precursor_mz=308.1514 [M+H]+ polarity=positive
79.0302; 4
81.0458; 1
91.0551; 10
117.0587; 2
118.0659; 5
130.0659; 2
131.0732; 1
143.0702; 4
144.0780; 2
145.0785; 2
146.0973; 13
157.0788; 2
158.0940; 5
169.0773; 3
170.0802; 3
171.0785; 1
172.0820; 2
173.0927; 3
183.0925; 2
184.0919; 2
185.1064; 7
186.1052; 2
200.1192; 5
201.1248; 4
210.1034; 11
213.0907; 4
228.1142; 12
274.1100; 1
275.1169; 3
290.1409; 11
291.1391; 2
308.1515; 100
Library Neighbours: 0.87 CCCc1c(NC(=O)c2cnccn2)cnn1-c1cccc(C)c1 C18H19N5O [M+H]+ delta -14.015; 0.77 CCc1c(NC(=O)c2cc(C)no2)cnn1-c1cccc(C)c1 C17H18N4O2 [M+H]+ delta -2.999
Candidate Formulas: C11H22ClF4N3 (+0.9 ppm), C17H17N5O (+2.6 ppm), C9H18F5N5O (+3.2 ppm), C13H22FNO6 (+3.3 ppm), C14H27ClNO2P (-8.7 ppm); 24 CHNOPSFCl formulas within 10 ppm
Formula: C17H17N5O
Fragments: 290.1409 C17H16N5+; 228.1142 C13H14N3O+; 213.0907 C12H11N3O+; 210.1034 C13H12N3+; 200.1192 C12H14N3+; 185.1064 C12H13N2+; 91.0551 C7H7+; 79.0302 C4H3N2+
Neutral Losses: H2O (water) to 290.1409
Smiles: C(C)c1c(NC(=O)c2cnccn2)cnn1-c1ccccc1C
Instrument: Bruker timsTOF Pro 2
Collision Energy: 20/40/60 eV combined
Ccs: 174.7
